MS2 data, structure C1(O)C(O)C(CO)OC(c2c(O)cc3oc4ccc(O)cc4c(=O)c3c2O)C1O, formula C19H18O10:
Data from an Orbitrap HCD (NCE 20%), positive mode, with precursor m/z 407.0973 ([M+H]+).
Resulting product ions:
MZ         intensity  ion
245.044    5          C13H9O5+
257.044    78         C14H9O5+
269.045    8          C15H9O5+
283.061    4          C16H11O5+
287.055    100        C15H11O6+
311.055    70         C17H11O6+
323.055    14         C18H11O6+
335.055    13         C19H11O6+
341.065    28         C18H13O7+
353.065    33         C19H13O7+
371.076    31         C19H15O8+
389.087    12         C19H17O9+
